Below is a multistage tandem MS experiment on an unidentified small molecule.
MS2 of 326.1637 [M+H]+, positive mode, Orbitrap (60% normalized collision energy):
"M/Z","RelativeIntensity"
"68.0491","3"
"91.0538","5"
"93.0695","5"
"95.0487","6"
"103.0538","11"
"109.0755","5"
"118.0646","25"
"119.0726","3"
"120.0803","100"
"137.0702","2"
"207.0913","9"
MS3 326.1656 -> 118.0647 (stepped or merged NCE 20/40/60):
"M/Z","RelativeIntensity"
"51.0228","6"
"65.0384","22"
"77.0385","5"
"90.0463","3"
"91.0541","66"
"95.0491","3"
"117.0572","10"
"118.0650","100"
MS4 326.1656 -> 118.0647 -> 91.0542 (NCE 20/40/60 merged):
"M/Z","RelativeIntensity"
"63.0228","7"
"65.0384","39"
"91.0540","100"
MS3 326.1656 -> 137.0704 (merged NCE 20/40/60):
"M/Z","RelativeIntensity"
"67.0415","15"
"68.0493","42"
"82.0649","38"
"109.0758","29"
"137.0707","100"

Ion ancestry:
C22H20N3+ -(C14H12N2)-> C8H8N+ -(CHN)-> C7H7+
1. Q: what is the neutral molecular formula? C22H19N3
2. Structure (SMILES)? N#Cc1ccc(C2N(c3ccccc3)CCN2c2ccccc2)cc1
3. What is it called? 4-(1,3-diphenylimidazolidin-2-yl)benzonitrile
